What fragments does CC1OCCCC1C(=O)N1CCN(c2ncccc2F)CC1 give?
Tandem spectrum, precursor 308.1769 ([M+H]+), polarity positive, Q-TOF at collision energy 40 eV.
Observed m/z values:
w, up to 5%: 113.0516,79.0549. m, 5 to 30%: 208.0886,182.1092,166.0785,165.0827,99.0809,81.0705. s, over 30%: 139.0670.
